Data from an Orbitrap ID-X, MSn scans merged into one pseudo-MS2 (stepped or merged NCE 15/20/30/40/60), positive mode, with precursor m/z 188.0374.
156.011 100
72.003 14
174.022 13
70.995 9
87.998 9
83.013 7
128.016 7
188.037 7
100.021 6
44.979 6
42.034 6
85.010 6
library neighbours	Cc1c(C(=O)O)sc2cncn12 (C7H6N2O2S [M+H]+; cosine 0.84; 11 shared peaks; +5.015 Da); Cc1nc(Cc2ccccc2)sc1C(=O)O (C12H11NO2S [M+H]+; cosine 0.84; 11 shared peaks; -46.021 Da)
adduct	[M+H]+
candidate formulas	C5H11F2NS2 (+0.1 ppm), C7H9NO3S (-1.0 ppm), C5H3F2N5O (-2.4 ppm), C8H2FN5 (+3.7 ppm), C4H7F2NO5 (+4.8 ppm)
formula	C7H9NO3S
precursor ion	C7H10NO3S+
fragments	174.022 C6H8NO3S+, 156.011 C6H6NO2S+, 128.016 C5H6NOS+
smiles	COCc1nc(C)c(C(=O)O)s1
